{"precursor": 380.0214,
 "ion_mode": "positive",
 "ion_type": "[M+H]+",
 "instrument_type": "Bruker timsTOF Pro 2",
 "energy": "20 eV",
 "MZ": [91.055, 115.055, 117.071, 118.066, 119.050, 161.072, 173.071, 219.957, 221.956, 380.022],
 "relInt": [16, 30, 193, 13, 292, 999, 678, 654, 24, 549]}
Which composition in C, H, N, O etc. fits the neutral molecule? C16H12BrF2N3O
Anyone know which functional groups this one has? aniline nitrogen, benzene ring, aryl fluoride, aryl bromide
Structure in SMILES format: Cc1ccccc1-c1nnc(CNc2c(F)cc(F)cc2Br)o1
